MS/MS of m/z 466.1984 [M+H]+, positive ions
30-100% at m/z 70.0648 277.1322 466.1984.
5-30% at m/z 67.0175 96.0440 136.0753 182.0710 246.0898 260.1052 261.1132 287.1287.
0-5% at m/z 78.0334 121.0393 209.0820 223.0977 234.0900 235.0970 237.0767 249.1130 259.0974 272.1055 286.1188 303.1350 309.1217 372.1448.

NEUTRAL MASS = 465.1913
CANDIDATE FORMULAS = C18H24F5N7O2 (-0.1 ppm), C26H23N7O2 (-0.4 ppm), C20H34Cl2FN5S (+3.3 ppm), C21H33ClFNO7 (-3.9 ppm); 107 CHNOPSFCl formulas within 5 ppm
FORMULA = C26H23N7O2
DIAGNOSTIC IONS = 70.0648 = pyrrolinium (proline/pyrrolidine immonium)
SMILES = CC#CC(=O)N1CCCC1c1nc(-c2ccc(C(=O)Nc3ccccn3)cc2)c2c(N)nccn12
NAME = Acalabrutinib
INSTRUMENT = Orbitrap ID-X
COLLISION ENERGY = NCE 15/20/45/60 merged
